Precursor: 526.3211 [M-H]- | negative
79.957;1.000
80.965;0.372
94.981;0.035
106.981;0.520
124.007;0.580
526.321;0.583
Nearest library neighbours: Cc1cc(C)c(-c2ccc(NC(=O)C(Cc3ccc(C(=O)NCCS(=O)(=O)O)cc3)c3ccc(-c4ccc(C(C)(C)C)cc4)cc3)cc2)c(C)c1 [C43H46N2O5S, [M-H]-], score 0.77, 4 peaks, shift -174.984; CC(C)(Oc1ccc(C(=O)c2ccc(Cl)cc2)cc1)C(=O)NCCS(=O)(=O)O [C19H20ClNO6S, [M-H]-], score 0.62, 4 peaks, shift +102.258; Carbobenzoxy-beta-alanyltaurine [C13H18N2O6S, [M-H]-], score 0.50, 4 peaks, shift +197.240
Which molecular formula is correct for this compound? C28H49NO6S
Fragmentation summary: 124.007 C2H6NO3S-, 106.981 C2H3O3S-, 94.981 CH3O3S-, 80.965 HO3S-, 79.957 O3S-
Resolved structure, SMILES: CCC1C(O)C2C3CCC(C(C)CCC(=O)NCCS(=O)(=O)O)C3(C)CCC2C2(C)CCC(O)CC12
Name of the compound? Tauro-Obeticholic acid
Instrument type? Orbitrap ID-X
Which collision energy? stepped or merged NCE 20/60/75
